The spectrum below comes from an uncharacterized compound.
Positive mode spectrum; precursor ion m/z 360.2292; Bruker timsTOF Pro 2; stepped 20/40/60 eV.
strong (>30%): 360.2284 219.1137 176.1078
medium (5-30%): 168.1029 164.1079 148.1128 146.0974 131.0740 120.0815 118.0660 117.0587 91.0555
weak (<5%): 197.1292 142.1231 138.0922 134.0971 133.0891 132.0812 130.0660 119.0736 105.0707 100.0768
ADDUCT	[M+H]+
NEUTRAL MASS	359.2209
PRECURSOR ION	C20H30N3O3+
FRAGMENTS	219.1137 C12H15N2O2+, 176.1078 C11H14NO+, 164.1079 C10H14NO+
DIAGNOSTIC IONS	91.0555 = benzyl/tropylium
FORMULA	C20H29N3O3
NAME	2-cyclopropyl-2-methyl-N-{[2-(morpholin-4-yl)phenyl]methyl}morpholine-4-carboxamide
SMILES	CC1(C2CC2)CN(C(=O)NCc2ccccc2N2CCOCC2)CCO1
